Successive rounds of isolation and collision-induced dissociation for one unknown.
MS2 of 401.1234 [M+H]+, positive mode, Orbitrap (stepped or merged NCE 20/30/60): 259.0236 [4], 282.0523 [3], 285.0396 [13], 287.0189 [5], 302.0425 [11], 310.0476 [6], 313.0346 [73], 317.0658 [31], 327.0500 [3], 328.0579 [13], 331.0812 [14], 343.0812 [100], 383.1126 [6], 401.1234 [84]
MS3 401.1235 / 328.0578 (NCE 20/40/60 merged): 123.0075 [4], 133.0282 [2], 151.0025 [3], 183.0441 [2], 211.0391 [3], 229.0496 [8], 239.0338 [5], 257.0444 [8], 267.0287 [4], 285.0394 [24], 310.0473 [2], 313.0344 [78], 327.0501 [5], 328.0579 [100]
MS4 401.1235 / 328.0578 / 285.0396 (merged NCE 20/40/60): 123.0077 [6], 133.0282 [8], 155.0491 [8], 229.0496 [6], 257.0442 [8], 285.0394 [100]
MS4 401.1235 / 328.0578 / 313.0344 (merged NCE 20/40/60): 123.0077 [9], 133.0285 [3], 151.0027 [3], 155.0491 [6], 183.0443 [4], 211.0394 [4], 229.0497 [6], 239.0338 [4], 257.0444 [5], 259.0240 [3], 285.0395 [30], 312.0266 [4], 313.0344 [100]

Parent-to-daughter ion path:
C21H21O8+, minus C4H9O gives C17H12O7+, minus C2H3O gives C15H9O6+
C21H21O8+, minus C4H9O gives C17H12O7+, minus CH3 gives C16H9O7+
Q: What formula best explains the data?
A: C21H20O8
Q: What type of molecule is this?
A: Organoheterocyclic compounds > Benzopyrans > 1-benzopyrans
Q: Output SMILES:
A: COc1c2c(c(O)c3c(=O)c4c(OC)c(O)ccc4oc13)C1CCCC(C)(O2)O1
